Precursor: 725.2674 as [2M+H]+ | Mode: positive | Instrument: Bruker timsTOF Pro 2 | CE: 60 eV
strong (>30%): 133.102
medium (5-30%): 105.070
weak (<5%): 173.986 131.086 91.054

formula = C18H22N2O4S
smiles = CC(C)c1ccc(CN(C(=O)c2coc(S(N)(=O)=O)c2)C2CC2)cc1
name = N-cyclopropyl-N-{[4-(propan-2-yl)phenyl]methyl}-5-sulfamoylfuran-3-carboxamide
